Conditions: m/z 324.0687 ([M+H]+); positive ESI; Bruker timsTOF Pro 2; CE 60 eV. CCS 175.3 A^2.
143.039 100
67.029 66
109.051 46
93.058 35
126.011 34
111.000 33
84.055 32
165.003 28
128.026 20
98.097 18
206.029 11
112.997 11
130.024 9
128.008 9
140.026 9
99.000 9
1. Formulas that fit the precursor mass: C9H17Cl2F2N3O3 (-0.2 ppm), C13H14ClN5OS (+2.1 ppm), C10H12ClF2N5O3 (+5.4 ppm), C14H15ClN3O2P (+7.4 ppm), C7H19Cl2N5O3S (+8.8 ppm); 76 CHNOPSFCl formulas within 10 ppm
2. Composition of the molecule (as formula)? C13H14ClN5OS
3. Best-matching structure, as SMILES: Nc1cc(N)nc(SCCC(=O)Nc2cccc(Cl)c2)n1
